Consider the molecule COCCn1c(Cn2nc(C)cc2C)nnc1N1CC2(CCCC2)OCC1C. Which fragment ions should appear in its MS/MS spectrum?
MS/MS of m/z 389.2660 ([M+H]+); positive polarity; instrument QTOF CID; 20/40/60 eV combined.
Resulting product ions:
79.055	3	C6H7+
81.070	5	C6H9+
97.076	7	C5H9N2+
109.076	7	C6H9N2+
123.067	3	C5H7N4+
125.082	3	C5H9N4+
137.083	3	C6H9N4+
155.093	8	C6H11N4O+
177.113	3	C9H13N4+
213.135	13	C9H17N4O2+
233.152	4	C11H17N6+
235.156	7	C12H19N4O+
291.193	5	C14H23N6O+
293.198	15	C15H25N4O2+
331.224	3	C17H27N6O+
389.267	100	C20H33N6O2+
Ion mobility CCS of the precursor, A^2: 195.3
